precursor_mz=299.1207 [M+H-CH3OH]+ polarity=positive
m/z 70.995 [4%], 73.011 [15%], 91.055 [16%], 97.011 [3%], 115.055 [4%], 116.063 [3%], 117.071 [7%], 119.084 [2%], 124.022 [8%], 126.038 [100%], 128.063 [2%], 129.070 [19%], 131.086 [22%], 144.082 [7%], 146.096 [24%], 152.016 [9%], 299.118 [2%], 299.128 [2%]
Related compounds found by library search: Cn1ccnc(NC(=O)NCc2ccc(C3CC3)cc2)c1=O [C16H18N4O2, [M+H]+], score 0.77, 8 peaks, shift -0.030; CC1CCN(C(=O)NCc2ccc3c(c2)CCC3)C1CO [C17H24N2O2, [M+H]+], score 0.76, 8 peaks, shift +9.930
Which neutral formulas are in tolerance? C10H26N4O4S2 (+0.3 ppm), C18H22N2O2S (-1.7 ppm), C15H24Cl2N4 (+5.6 ppm), C14H28Cl2O4 (+9.6 ppm); 58 CHNOPSFCl formulas within 10 ppm
Neutral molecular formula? C18H22N2O2S
Which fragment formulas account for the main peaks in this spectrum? 146.096 C10H12N+; 131.086 C10H11+; 126.038 C6H8NS+
Can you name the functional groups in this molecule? amide; methoxy; benzene ring; thiazole
Best-matching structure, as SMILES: COC(C)c1nc(C)c(C(=O)N2CCc3ccccc3CC2)s1
Instrument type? Bruker timsTOF Pro 2
Which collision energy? 40 eV
Collision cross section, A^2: 166.5
